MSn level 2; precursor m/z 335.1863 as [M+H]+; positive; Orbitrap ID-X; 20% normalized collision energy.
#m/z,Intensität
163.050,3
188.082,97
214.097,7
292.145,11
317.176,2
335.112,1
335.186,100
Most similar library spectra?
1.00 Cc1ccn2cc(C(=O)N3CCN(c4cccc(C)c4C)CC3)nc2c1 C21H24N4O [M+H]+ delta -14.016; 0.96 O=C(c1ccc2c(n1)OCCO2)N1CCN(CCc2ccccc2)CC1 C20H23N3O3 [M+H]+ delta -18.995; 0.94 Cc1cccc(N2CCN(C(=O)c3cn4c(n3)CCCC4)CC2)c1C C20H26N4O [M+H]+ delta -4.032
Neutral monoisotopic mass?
334.1794
Candidate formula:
C20H22N4O
MS2 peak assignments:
292.145 C18H18N3O+, 214.097 C12H12N3O+, 188.082 C10H10N3O+
Structure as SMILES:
Cc1ccc(C)c(N2CCN(C(=O)c3cn4ccccc4n3)CC2)c1
Give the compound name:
1-(2,5-DIMETHYLPHENYL)-4-{IMIDAZO[1,2-A]PYRIDINE-2-CARBONYL}PIPERAZINE
